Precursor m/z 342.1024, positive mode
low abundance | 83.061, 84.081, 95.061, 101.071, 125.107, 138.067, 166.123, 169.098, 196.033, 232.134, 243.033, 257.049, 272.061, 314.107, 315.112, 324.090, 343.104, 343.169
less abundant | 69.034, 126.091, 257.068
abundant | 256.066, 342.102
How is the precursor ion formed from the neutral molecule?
[M+H]+
Which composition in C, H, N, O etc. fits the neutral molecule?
C15H17ClFN3O3
Deduce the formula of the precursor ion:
C15H18ClFN3O3+
Peak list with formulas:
256.066 C11H12ClFN3O+, 126.091 C7H12NO+, 69.034 C4H5O+
m/z 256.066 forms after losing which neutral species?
C4H6O2
Anyone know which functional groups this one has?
amide, lactam, benzene ring, piperazine, aryl fluoride, aryl chloride
Proposed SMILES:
CN1CCN(C(=O)C(=O)Nc2ccc(Cl)c(F)c2)C(C)(C)C1=O
Instrument:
Bruker timsTOF Pro 2
Energy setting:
20 eV
Collision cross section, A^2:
184.1
